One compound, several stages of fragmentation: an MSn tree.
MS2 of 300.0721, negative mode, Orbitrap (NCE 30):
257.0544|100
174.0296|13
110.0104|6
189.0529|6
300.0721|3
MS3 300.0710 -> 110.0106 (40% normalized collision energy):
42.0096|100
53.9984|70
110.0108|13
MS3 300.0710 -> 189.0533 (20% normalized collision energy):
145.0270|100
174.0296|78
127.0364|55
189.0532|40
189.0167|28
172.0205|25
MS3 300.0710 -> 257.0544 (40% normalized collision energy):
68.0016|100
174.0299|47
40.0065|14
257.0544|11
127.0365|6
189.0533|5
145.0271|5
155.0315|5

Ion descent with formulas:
C11H9F3N5O2- -(C9H9F3O)-> C2N5O-
C11H9F3N5O2- -(C2HN5O)-> C9H8F3O-
1. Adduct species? [M-H]-
2. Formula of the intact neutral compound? C11H10F3N5O2
3. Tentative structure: n1[nH]nnc1NC(=O)C(OC)c1ccccc1C(F)(F)F
